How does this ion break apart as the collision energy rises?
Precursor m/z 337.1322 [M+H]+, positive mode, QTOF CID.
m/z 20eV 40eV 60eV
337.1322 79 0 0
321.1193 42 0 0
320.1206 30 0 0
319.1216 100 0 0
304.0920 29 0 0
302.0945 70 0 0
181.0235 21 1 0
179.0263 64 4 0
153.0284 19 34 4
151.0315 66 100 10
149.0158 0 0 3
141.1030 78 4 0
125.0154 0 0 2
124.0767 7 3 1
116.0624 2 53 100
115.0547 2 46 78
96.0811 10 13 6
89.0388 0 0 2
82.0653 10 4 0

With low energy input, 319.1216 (C17H20ClN2O2+) is the prominent product ion; with high energy input, 116.0624 (C9H8+) is.
- Label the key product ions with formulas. 319.1216 C17H20ClN2O2+; 302.0945 C17H17ClNO2+; 179.0263 C10H8ClO+; 151.0315 C9H8Cl+; 141.1030 C7H13N2O+; 116.0624 C9H8+; 115.0547 C9H7+; 96.0811 C6H10N+
- Which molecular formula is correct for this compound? C17H21ClN2O3
- Structure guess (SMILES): NC(=O)CC1(O)CCCN(C(=O)C2(c3cccc(Cl)c3)CC2)C1
- What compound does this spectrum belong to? 2-{1-[1-(3-chlorophenyl)cyclopropanecarbonyl]-3-hydroxypiperidin-3-yl}acetamide
